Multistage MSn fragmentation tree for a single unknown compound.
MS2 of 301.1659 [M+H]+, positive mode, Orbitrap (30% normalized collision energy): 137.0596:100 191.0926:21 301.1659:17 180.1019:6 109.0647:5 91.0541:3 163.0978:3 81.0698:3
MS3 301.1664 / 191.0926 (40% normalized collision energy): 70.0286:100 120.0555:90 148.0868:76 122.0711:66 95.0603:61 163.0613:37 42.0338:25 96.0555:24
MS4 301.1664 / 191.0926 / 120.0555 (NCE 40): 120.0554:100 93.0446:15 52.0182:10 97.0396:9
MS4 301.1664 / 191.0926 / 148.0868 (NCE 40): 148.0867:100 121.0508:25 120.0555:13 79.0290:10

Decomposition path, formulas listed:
C16H21N4O2+, minus C7H10O gives C9H11N4O+, minus C3H5NO gives C6H6N3+
C16H21N4O2+, minus C7H10O gives C9H11N4O+, minus CHNO gives C8H10N3+
Empirical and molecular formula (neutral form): C16H20N4O2
Output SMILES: CC(C)c1ccoc1C(=O)N1CCN(c2cccnn2)CC1
